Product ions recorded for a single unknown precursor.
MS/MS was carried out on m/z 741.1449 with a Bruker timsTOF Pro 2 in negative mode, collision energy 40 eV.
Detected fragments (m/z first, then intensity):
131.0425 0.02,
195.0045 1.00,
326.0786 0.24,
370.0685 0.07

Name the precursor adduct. [2M-H]-. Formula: C15H15F2N3O4S. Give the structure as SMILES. O=C(O)C1CCN(S(=O)(=O)c2cnn(CC(F)F)c2)c2ccccc21. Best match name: 1-{[1-(2,2-difluoroethyl)-1H-pyrazol-4-yl]sulfonyl}-1,2,3,4-tetrahydroquinoline-4-carboxylic acid.
